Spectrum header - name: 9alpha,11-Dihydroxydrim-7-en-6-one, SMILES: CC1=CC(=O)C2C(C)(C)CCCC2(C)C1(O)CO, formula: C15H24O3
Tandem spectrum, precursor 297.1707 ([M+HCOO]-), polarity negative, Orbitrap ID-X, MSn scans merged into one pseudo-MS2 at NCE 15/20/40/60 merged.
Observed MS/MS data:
{"mz_array": [44.9978,204.1149,221.1539,189.0917,190.0995,219.1383,174.0683,297.1692], "intensity_array": [999,755,490,308,239,235,175,171], "assignment": ["","C13H16O2-","C14H21O2-","C12H13O2-","C12H14O2-","C14H19O2-","C11H10O2-",""]}
